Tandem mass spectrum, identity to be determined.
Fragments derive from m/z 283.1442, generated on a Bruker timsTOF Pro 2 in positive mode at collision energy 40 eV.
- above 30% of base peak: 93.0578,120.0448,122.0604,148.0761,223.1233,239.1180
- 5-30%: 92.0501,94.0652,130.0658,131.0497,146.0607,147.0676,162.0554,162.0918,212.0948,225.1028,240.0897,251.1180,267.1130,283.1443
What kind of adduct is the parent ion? [M+H]+. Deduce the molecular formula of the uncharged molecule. C17H18N2O2. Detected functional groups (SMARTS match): amide; methoxy; benzene ring; pyridine. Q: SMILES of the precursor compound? COc1cccc2c1N(C(=O)c1ccc(C)nc1)CCC2.
